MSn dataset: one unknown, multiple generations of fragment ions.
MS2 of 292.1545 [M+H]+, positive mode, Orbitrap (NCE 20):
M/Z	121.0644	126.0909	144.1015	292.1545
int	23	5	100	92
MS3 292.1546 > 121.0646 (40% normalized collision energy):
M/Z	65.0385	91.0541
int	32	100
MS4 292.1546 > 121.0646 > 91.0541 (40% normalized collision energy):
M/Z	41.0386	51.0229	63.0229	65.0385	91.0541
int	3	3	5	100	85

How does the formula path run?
C16H22NO4+ -(C8H13NO3)-> C8H9O+ -(CH2O)-> C7H7+
- Empirical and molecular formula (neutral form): C16H21NO4
- Suggested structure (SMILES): COc1ccccc1CC(=O)N1CCC(CC(=O)O)CC1
